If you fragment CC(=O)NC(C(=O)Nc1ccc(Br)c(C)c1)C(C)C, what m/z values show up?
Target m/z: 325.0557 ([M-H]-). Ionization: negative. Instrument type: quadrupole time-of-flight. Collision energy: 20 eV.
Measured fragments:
Product m/z	Intensity [%]
78.919	9
140.072	10
183.976	54
283.045	100
325.058	36
Collision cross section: 173.0
